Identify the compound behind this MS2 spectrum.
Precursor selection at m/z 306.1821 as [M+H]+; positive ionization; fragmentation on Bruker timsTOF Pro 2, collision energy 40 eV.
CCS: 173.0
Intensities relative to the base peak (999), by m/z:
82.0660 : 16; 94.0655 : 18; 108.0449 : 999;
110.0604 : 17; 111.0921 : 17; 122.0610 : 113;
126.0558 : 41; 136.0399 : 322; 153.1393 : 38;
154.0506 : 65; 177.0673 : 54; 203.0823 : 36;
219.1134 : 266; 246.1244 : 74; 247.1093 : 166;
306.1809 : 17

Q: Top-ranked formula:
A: C16H23N3O3
Q: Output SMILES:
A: CCCNC(=O)C1CCCN(C(=O)c2cccc(=O)n2C)C1
